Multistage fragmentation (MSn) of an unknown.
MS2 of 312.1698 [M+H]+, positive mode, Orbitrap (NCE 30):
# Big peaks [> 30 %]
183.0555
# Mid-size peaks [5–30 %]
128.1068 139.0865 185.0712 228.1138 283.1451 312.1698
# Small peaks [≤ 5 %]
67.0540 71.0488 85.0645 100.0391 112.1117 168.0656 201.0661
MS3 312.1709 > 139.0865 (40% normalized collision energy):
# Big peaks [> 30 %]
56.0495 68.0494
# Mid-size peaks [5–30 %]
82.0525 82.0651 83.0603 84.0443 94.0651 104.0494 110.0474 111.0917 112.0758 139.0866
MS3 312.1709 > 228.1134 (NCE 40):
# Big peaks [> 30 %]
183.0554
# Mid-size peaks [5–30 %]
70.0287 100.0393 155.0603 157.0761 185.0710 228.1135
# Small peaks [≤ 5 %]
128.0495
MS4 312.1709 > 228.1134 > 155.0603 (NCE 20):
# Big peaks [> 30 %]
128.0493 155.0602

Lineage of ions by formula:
C18H22N3O2+ -(C5H8O)-> C13H14N3O+ -(C3H7NO)-> C10H7N2+
Which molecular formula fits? C18H21N3O2
Canonical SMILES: c1(-c2ccccc2)ncc(C(=O)N(CC)CC2CCCO2)cn1
